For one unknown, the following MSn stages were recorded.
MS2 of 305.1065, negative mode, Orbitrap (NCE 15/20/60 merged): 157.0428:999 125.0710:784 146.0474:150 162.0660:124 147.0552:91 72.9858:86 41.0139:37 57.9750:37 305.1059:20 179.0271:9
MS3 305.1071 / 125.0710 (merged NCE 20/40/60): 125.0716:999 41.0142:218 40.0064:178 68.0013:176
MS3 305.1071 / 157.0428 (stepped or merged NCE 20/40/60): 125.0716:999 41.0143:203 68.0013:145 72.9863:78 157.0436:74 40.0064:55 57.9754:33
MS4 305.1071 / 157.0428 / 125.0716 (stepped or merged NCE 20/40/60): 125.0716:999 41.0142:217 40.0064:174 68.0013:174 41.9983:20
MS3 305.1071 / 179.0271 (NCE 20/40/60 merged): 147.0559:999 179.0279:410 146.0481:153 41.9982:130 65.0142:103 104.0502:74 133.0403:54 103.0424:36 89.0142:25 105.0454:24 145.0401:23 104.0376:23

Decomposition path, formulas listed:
C14H17N4O2S-, minus C6H10N2O gives C8H7N2OS-
Precursor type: [M-H]-. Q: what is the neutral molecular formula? C14H18N4O2S. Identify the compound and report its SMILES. C(=O)(CC(C)C)NC(=S)Nn1c(C)cc(C)c(C#N)c1=O.
